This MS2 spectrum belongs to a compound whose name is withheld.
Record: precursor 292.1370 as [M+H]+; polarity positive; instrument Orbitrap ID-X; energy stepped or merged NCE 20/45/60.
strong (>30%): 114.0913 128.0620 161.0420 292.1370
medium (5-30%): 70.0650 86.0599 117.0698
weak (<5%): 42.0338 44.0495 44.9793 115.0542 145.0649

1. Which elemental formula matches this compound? C16H21NO2S
2. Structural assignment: OC1CN(CCCOCCc2ccc3sccc3c2)C1
3. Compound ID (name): Edonerpic
